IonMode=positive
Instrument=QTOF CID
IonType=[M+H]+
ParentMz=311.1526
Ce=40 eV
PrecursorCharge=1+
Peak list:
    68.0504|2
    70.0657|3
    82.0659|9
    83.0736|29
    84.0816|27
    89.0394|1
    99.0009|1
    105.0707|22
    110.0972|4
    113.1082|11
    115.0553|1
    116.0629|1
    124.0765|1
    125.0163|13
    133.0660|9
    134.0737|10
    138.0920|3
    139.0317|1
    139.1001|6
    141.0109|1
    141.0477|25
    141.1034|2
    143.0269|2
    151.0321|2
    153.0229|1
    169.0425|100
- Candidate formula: C16H23ClN2O2
- In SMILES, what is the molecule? CNC1CCN(C(=O)C(C)Oc2cc(C)ccc2Cl)CC1
- What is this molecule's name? 2-(2-chloro-5-methylphenoxy)-1-[4-(methylamino)piperidin-1-yl]propan-1-one
